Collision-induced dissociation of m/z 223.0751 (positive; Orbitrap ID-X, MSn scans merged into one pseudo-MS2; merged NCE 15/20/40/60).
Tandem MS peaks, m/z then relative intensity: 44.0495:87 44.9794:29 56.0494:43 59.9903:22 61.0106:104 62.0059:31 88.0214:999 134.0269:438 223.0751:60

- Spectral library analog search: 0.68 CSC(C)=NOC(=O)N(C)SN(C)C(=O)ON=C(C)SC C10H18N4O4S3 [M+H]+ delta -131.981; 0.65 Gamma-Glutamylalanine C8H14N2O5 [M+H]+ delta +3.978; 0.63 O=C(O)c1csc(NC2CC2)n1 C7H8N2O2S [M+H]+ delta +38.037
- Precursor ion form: [M+H]+
- Computed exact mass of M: 222.0674
- Provide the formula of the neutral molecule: C7H14N2O4S
- Is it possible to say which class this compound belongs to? Amino acids, peptides, and analogues
- NP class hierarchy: Amino acids and Peptides; Small peptides
- Substructure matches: carboxylic acid, primary amine, thioether
- Identify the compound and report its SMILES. NC(CCSCC(N)C(=O)O)C(=O)O
- Which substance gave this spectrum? L-cystathionine
- Which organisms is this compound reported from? Caenorhabditis elegans, Spinacia oleracea and 1 more
